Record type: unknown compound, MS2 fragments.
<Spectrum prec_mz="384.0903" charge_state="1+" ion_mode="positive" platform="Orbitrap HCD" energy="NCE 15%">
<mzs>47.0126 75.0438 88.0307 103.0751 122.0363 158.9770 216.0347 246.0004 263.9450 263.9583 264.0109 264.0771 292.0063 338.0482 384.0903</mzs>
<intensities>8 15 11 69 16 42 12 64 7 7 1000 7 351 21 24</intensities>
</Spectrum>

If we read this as [M+H]+, the neutral should be 384.0903 - 1.0073 = 383.0830 Da.
We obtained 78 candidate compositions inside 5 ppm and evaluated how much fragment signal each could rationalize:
C10H13ClF3N9O2 -0.7 ppm, 78%
C20H17NO5S +0.7 ppm, 98%
C11H17ClF2N7O2P -2.0 ppm, 76%
C12H21N3O7S2 +2.4 ppm, 98%
C15H24Cl2NO4P +2.7 ppm, 99%
m/z 216.0347 fits C10H12Cl2N+ from C15H24Cl2NO4P but has no sub-formula in C20H17NO5S.
C15H24Cl2NO4P accounts for the largest share of fragment intensity and is selected (+2.7 ppm, RDBE 4).
Fragments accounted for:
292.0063 C11H13Cl2NO2P+, loss of C4H12O2
264.0109 C10H13Cl2NOP+, loss of C5H12O3
246.0004 C10H11Cl2NP+, loss of C5H14O4
158.9770 C7H5Cl2+, loss of C8H20NO4P
103.0751 C5H11O2+, loss of C10H14Cl2NO2P
It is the C15H24Cl2NO4P compound drawn as c1(Cl)ccc(CNCCCP(=O)(O)C(OCC)OCC)cc1Cl.
